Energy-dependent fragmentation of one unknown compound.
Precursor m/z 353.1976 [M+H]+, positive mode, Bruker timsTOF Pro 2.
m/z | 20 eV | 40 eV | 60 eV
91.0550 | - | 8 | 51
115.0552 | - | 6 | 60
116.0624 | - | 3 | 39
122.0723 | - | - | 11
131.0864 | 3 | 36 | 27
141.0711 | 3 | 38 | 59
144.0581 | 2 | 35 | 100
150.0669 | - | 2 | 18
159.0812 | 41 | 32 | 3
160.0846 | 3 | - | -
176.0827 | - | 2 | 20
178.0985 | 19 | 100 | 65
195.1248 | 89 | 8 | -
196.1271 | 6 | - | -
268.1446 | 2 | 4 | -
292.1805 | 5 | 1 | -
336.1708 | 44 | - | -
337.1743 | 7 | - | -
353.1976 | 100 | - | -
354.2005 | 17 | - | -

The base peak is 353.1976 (C20H25N4O2+) when the collision energy is low and 144.0581 (C8H6N3+) when it is high.
FRAGMENTS: 336.1708 C20H22N3O2+, 195.1248 C9H15N4O+, 178.0985 C9H12N3O+, 176.0827 C9H10N3O+, 159.0812 C11H11O+, 150.0669 C7H8N3O+, 144.0581 C8H6N3+, 141.0711 C11H9+
FORMULA: C20H24N4O2
SMILES: CC1C(C(=O)N2CCC(c3nc(C(N)=O)c[nH]3)CC2)C1c1ccccc1
